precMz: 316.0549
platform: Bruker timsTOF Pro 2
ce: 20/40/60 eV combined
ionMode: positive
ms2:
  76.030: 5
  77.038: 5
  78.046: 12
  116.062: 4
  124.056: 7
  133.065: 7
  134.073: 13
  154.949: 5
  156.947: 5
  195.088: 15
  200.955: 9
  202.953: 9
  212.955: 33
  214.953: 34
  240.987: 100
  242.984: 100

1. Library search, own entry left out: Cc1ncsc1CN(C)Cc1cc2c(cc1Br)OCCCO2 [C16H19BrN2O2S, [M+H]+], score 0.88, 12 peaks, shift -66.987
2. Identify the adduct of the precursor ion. [M+H]+
3. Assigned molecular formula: C13H18BrNO3
4. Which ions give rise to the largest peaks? 240.987 C10H10BrO2+, 212.955 C8H6BrO2+, 195.088 C10H13NO3+
5. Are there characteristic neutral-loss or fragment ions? 77.038 = phenyl
6. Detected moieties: alcohol; secondary amine; benzene ring; aryl bromide
7. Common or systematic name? 2-{[(9-bromo-3,4-dihydro-2H-1,5-benzodioxepin-7-yl)methyl]amino}propan-1-ol
8. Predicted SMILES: CC(CO)NCc1cc(Br)c2c(c1)OCCCO2
